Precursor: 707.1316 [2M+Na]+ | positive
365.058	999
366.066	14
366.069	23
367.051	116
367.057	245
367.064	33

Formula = C14H13ClF2N4O2
Precursor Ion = C28H26Cl2F4N8NaO4+
Instrument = Bruker timsTOF Pro 2
Collision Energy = 40 eV
Ccs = 244.4
